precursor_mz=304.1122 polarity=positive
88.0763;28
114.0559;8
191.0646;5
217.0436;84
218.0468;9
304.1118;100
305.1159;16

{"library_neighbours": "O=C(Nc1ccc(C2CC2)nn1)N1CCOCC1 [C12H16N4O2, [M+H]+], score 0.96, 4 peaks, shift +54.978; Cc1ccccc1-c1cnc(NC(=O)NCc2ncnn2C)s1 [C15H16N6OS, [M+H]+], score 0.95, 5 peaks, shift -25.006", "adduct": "[M+H]+", "neutral_mass": "303.1041", "formula": "C15H17N3O2S", "rdbe": "9", "smiles": "O=C(Nc1ncc(Cc2ccccc2)s1)N1CCC(O)C1", "instrument": "Bruker timsTOF Pro 2", "collision_energy": "20 eV", "ccs": "175.4"}
